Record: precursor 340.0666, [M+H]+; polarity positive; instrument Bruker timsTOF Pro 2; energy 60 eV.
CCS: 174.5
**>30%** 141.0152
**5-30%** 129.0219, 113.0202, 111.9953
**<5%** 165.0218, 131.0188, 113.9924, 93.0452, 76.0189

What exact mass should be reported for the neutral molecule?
339.0586
What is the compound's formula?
C15H12ClF2N3O2
Which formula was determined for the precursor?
C15H13ClF2N3O2+
SMILES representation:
c1(NC(=O)CCNC(=O)c2ccc(F)cc2F)ccc(Cl)cn1
